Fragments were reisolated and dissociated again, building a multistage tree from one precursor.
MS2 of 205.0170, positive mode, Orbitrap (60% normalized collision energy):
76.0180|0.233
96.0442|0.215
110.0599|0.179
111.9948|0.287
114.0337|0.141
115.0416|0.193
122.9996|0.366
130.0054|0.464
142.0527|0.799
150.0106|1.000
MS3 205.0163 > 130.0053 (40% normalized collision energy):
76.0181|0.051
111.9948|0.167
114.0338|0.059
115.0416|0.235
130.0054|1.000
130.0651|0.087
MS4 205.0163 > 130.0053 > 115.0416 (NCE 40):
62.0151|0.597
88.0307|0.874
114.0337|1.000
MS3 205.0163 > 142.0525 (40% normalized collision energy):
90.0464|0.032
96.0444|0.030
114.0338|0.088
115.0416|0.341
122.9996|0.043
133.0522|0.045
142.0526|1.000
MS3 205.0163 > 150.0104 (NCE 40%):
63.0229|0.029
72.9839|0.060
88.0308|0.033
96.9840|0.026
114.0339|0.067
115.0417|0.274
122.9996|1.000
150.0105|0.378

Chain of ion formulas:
C10H6ClN2O+ -(CClO)-> C9H6N2+
C10H6ClN2O+ -(C2HNO)-> C8H5ClN+
1. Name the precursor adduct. [M+H-H2O]+
2. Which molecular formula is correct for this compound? C10H7ClN2O2
3. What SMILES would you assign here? O=C(O)c1cccn1-c1ncccc1Cl
